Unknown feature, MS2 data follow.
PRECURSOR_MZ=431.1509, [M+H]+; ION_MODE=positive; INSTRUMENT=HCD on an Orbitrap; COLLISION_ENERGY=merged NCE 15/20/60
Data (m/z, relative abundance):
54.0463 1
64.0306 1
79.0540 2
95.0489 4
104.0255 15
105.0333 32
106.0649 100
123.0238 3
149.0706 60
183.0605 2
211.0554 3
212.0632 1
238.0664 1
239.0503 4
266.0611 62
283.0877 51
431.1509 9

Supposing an [M+H]+ ion, M works out to 431.1509 - 1.0073 = 430.1436 Da.
Within 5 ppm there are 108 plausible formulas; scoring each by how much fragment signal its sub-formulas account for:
C14H17F3N10O3 -0.2 ppm, 100%
C17H27N4O5PS -0.8 ppm, 100%
C24H19FN4O3 -1.2 ppm, 100%
Coverage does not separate C24H19FN4O3 from C14H17F3N10O3; the formula is C24H19FN4O3 (-1.2 ppm, RDBE 17).
Here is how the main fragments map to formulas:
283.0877 C16H12FN2O2+, loss of C8H8N2O
266.0611 C16H9FNO2+, loss of C8H11N3O
149.0706 C8H9N2O+, loss of C16H11FN2O2
106.0649 C7H8N+, loss of C17H12FN3O3
105.0333 C7H5O+, loss of C17H15FN4O2; benzoyl
Confirmed: NC(=O)Nc1ccc(CNC(=O)c2ccccc2-c2ncc(-c3ccc(F)cc3)o2)cc1 (C24H19FN4O3).
